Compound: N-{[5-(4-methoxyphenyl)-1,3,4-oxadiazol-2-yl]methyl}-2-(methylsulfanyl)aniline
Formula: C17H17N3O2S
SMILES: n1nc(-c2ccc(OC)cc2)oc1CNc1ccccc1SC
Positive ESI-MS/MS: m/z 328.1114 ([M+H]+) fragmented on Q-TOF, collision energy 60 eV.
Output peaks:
w [0-5%] | 92.026
m [5-30%] | 77.039, 91.055, 107.050, 135.045, 138.018
s [30-100%] | 136.022, 137.030
Collision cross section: 178.1
